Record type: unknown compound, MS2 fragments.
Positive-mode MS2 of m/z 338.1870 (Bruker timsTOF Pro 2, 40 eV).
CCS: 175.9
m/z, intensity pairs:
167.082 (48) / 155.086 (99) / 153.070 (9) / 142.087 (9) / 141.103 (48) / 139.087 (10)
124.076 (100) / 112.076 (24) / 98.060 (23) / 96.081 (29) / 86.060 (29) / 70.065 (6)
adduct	[M+H]+
neutral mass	337.1790
precursor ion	C20H24N3O2+
fragments	167.082 C8H11N2O2+; 155.086 C12H11+; 141.103 C7H13N2O+; 124.076 C7H10NO+; 112.076 C6H10NO+; 98.060 C5H8NO+; 96.081 C6H10N+; 86.060 C4H8NO+
diagnostic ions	70.065 = pyrrolinium (proline/pyrrolidine immonium)
formula	C20H23N3O2
rdbe	11
groups	lactam, urea, benzene ring
smiles	O=C(NCCc1cccc2ccccc12)N1CC(N2CCCC2=O)C1
